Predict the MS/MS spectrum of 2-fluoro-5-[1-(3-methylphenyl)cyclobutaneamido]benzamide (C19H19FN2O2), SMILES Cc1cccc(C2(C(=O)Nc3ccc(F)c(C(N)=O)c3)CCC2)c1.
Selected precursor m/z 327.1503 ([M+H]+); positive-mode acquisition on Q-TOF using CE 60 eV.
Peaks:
**Medium [5-30%]** 103.0546 [C8H7+]	110.0403 [C6H5FN+]	128.0625 [C10H8+]	129.0703 [C10H9+]	130.0778 [C10H10+]	138.0357 [C7H5FNO+]	142.0656 [C10H8N+]	145.1019	211.0790 [C14H10FN+]	221.0637 [C15H8FN+]	222.0718 [C15H9FN+]	223.0780	235.0795 [C16H10FN+]	236.0874 [C16H11FN+]
**Tall [above 30% of base peak]** 91.0544 [C7H7+]	105.0702 [C8H9+]	115.0547 [C9H7+]	116.0616 [C9H8+]	117.0701 [C9H9+]	131.0859 [C10H11+]
